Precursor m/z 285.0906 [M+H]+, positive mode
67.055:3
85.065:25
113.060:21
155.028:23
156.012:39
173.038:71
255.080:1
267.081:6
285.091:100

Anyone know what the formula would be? C12H16N2O4S. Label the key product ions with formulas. 267.081 C12H15N2O3S+; 173.038 C6H9N2O2S+; 156.012 C6H6NO2S+; 155.028 C6H7N2OS+; 113.060 C6H9O2+; 85.065 C5H9O+; 67.055 C5H7+. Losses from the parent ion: H2O (water) to 267.081. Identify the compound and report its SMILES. Cc1nc(CNC(=O)C2CCCOC2)sc1C(=O)O. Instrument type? Bruker timsTOF Pro 2. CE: 20 eV. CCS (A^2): 165.1.
